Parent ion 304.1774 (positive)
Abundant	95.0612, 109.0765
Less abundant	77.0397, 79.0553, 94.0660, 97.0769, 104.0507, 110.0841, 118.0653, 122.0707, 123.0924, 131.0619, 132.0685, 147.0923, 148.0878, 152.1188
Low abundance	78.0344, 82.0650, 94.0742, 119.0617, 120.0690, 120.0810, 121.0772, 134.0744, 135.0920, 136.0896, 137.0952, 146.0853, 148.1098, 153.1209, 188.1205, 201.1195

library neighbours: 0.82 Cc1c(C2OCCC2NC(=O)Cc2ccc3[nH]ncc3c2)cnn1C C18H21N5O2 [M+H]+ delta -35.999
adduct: [M+H]+
formula: C15H21N5O2
fragments: 123.0924 C7H11N2+, 109.0765 C6H9N2+, 95.0612 C5H7N2+
groups: amide, pyrazole
smiles: Cc1cc(CC(=O)NC2CCOC2c2cnn(C)c2C)n[nH]1
instrument: Bruker timsTOF Pro 2
collision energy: 60 eV
ccs: 165.9
